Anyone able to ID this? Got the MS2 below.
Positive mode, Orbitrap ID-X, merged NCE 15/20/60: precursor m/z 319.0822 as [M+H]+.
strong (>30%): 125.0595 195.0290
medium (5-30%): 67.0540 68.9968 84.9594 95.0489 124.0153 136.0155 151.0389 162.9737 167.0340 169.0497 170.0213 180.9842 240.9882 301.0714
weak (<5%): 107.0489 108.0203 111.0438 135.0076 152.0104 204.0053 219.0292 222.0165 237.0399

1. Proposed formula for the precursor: C16H15O7+
2. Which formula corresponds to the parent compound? C16H14O7
3. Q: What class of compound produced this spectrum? Benzenoids > Benzene and substituted derivatives > Benzophenones
4. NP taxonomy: Polyketides / Aromatic polyketides
5. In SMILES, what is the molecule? COC(=O)c1cc(O)cc(O)c1C(=O)c1c(O)cc(C)cc1O
6. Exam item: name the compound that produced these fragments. methyl 2-(2,6-dihydroxy-4-methylbenzoyl)-3,5-dihydroxybenzoate
